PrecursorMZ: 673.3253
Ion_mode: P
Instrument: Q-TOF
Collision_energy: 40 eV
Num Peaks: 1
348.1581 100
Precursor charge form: [2M+Na]+
Neutral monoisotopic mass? 325.1678
Based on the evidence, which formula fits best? C20H23NO3
